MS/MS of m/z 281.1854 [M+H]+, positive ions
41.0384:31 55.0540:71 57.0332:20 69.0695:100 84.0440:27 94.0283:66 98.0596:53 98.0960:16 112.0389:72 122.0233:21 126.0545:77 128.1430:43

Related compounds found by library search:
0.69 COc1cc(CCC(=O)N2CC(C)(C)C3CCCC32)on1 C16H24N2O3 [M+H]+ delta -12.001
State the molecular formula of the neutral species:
C15H24N2O3
Exercise: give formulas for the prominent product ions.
126.0545 C6H8NO2+, 112.0389 C5H6NO2+, 94.0283 C5H4NO+, 69.0695 C5H9+, 55.0540 C4H7+
SMILES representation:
C(=O)(CCc1cc(OC)no1)N1CCCC(CC)CC1
What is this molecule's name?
1-(4-ethylazepan-1-yl)-3-(3-methoxy-1,2-oxazol-5-yl)propan-1-one
Instrument:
Orbitrap ID-X
Which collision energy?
NCE 60%
